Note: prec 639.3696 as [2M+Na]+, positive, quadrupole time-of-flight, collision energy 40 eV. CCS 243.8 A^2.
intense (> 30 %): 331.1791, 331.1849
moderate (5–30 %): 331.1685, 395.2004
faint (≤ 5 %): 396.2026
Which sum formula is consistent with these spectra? C17H25FN2O2.
